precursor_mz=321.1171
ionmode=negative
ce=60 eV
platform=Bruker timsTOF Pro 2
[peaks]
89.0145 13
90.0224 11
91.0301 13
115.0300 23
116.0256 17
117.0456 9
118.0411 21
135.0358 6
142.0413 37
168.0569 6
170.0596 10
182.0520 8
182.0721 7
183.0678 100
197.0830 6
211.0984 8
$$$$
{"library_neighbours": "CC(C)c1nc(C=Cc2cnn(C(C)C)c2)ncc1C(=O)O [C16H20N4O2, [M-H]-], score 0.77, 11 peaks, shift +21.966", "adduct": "[M-H]-", "candidate_formulas": "C15H16F2N4O2 (+0.8 ppm), C20H19ClN2 (+2.2 ppm), C15H24F2OS2 (+2.2 ppm), C10H16F6N4O (+4.8 ppm), C9H18F4N4O4 (-6.3 ppm); 53 CHNOPSFCl formulas within 10 ppm", "formula": "C15H16F2N4O2", "fragments": "183.0678 C10H7N4-, 115.0300 C7H3N2-, 91.0301 C5H3N2-, 90.0224 C5H2N2-, 89.0145 C5HN2-", "smiles": "CC(C)c1nc(C=Cc2cnn(CC(F)F)c2)ncc1C(=O)O"}
